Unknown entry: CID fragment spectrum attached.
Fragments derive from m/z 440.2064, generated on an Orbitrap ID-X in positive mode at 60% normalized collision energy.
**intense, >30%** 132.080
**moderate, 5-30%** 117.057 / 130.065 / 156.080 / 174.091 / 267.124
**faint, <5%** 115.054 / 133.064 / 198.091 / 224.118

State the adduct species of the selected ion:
[M+H]+
What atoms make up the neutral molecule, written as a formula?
C26H25N5O2
Proposed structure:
c1(C)nn(C)c2nc(-c3ccccc3)cc(C(=O)NC3CCN(C(C)=O)c4ccccc43)c12
